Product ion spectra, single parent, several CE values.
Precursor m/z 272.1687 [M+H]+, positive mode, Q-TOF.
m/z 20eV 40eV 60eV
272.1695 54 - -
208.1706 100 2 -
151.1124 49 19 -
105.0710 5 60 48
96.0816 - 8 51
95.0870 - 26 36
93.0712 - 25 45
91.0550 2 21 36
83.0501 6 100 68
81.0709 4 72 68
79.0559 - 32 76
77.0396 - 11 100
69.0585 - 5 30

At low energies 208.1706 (C13H22NO+) dominates the spectrum; 77.0396 (C6H5+) does so at high energies.
Question: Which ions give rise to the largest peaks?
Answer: 208.1706 C13H22NO+, 151.1124 C10H15O+, 105.0710 C8H9+, 96.0816 C6H10N+, 95.0870 C7H11+, 93.0712 C7H9+, 91.0550 C7H7+, 83.0501 C5H7O+
Question: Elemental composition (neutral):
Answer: C14H25NO2S
Question: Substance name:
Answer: N-(2-methanesulfinylpropyl)-4-oxaspiro[bicyclo[3.2.0]heptane-6,1'-cyclopentan]-7-amine
Question: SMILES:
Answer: CC(CNC1C2CCOC2C12CCCC2)S(C)=O
